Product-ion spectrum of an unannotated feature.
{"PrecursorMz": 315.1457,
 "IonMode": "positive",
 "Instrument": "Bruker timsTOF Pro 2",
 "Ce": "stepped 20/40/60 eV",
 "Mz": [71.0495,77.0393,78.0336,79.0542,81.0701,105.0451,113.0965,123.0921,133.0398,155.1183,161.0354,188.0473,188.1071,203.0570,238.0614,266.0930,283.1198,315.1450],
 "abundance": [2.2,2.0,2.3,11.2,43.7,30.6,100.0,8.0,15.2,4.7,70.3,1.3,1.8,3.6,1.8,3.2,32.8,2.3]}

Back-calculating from [M+H]+, 315.1457 - 1.0073 yields a neutral mass of 314.1384 Da.
Filtering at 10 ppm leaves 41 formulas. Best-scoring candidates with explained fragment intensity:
C9H18N10OS -0.5 ppm, 98%
C16H18N4O3 +1.7 ppm, 98%
C11H19ClN8O +4.4 ppm, 87%
C10H19N8O2P +5.0 ppm, 88%
Rather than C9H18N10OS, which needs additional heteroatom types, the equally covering C16H18N4O3 is selected (+1.7 ppm, RDBE 10).
Interpretation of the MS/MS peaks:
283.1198 C15H15N4O2+, loss of methanol (CH4O)
203.0570 C9H7N4O2+, loss of C7H12O
155.1183 C8H15N2O+, loss of C8H4N2O2
133.0398 C7H5N2O+, loss of C9H14N2O2
123.0921 C7H11N2+, loss of C9H8N2O3
113.0965 C7H13O+, loss of C9H6N4O2
105.0451 C6H5N2+, loss of C10H14N2O3
81.0701 C6H9+, loss of C10H10N4O3
79.0542 C6H7+, loss of C10H12N4O3
These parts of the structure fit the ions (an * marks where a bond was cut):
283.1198 *C1(c2noc(-c3cccc4[nH]c(=O)[nH]c34)n2)CCCCC1
203.0570 *c1noc(-c2cccc3[nH]c(=O)[nH]c23)n1
133.0398 *c1cccc2[nH]c(=O)[nH]c12
113.0965 *C1(OC)CCCCC1
Identified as COC1(c2noc(-c3cccc4[nH]c(=O)[nH]c34)n2)CCCCC1 (molecular formula C16H18N4O3).
